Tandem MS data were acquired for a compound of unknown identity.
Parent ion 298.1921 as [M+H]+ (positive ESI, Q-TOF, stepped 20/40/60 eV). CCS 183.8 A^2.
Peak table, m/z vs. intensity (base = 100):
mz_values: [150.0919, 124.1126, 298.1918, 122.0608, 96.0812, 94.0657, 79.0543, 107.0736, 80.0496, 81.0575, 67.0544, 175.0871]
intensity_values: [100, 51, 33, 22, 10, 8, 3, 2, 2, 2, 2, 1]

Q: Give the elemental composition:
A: C18H23N3O
Q: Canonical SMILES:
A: c1cc(NC(=O)c2cc(C)n(CC)c2C)cc2c1CCNC2
